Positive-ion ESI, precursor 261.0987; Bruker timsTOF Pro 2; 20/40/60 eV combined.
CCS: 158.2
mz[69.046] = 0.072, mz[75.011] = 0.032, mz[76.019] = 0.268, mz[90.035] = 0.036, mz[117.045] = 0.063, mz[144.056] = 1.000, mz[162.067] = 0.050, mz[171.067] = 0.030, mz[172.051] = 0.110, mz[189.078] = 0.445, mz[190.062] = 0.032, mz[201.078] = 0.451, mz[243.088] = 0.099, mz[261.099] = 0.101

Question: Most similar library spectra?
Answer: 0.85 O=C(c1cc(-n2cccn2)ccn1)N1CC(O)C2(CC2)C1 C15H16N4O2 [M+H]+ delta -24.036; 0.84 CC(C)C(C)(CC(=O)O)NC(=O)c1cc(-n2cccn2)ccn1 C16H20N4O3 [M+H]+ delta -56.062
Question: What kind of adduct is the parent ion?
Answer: [M+H]+
Question: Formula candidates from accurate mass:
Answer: C12H12N4O3 (+1.9 ppm), C8H17FO8 (+2.6 ppm), C9H19ClF2N2S (-4.3 ppm), C7H13ClN8O (+5.1 ppm), C11H16O7 (+7.0 ppm); 23 CHNOPSFCl formulas within 10 ppm
Question: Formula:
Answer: C12H12N4O3
Question: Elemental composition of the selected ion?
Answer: C12H13N4O3+
Question: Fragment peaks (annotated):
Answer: 201.078 C10H9N4O+; 189.078 C9H9N4O+; 144.056 C8H6N3+
Question: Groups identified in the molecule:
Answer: carboxylic acid; amide; pyridine; pyrazole
Question: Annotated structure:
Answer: O=C(O)CCNC(=O)c1cc(-n2cccn2)ccn1
